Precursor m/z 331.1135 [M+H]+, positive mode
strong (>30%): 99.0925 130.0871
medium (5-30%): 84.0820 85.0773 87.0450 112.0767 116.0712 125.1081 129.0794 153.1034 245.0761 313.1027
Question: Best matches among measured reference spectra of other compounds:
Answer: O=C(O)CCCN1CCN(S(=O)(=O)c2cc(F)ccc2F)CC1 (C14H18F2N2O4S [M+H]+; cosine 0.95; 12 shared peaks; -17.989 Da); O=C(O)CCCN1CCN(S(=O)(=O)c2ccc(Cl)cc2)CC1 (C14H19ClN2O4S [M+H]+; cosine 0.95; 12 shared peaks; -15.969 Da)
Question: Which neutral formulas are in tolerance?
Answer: C14H19FN2O4S (+3.8 ppm), C7H11F5N10 (-7.9 ppm), C12H27O4PS2 (-7.9 ppm); 75 CHNOPSFCl formulas within 10 ppm
Question: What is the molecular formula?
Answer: C14H19FN2O4S
Question: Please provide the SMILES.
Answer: S(=O)(=O)(c1ccccc1F)N1CCN(CCCC(=O)O)CC1
Question: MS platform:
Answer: Bruker timsTOF Pro 2
Question: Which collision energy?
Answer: 40 eV
Question: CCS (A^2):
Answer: 173.0
